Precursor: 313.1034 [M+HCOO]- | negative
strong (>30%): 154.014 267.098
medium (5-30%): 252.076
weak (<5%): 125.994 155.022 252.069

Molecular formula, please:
C13H17FN2OS
Ring/double-bond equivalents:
6
Propose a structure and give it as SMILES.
CSc1ccc(NCC(=O)NCC2CC2)cc1F
Which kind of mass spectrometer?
Bruker timsTOF Pro 2
Collision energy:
20/40/60 eV combined
Collision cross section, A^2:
170.7
